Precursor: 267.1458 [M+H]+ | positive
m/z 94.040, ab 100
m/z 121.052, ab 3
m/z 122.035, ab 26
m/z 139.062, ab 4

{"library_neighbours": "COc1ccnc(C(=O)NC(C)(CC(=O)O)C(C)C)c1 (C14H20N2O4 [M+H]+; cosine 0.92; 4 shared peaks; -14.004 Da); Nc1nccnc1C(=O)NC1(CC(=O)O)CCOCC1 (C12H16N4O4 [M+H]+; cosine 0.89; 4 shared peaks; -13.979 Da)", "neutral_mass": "266.1379", "formula": "C12H18N4O3", "precursor_ion": "C12H19N4O3+", "rdbe": "6", "smiles": "CCC(CC)(CC(=O)O)NC(=O)c1nccnc1N", "name": "3-[(3-aminopyrazin-2-yl)formamido]-3-ethylpentanoic acid", "instrument": "Bruker timsTOF Pro 2", "collision_energy": "40 eV", "ccs": "165.9"}
